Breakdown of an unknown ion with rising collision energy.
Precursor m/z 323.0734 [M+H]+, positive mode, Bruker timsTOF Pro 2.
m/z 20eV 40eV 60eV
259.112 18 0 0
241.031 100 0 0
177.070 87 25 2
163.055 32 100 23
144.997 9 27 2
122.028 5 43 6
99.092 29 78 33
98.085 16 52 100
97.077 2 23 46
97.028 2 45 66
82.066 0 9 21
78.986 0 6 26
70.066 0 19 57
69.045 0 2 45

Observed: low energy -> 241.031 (C6H13N2O4S2+) base peak; high energy -> 98.085 (C5H10N2+) base peak.
fragments	241.031 C6H13N2O4S2+; 177.070 C6H13N2O2S+; 163.055 C5H11N2O2S+; 144.997 C5H5O3S+; 122.028 C3H8NO2S+; 99.092 C5H11N2+; 98.085 C5H10N2+; 97.077 C5H9N2+
formula	C11H18N2O5S2
smiles	Cc1ccc(S(=O)(=O)N2CCCN(S(C)(=O)=O)CC2)o1
